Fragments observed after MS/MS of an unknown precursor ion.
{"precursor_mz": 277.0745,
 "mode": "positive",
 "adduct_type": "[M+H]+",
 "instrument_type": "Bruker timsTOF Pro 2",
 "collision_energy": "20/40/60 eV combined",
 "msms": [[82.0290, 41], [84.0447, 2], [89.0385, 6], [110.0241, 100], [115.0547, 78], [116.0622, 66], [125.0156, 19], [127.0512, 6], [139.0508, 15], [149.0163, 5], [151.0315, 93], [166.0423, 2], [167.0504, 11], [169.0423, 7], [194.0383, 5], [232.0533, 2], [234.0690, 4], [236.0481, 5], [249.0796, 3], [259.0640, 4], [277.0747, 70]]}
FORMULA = C14H13ClN2O2
SMILES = Cc1cc(C(=O)NC2CC2c2cccc(Cl)c2)on1
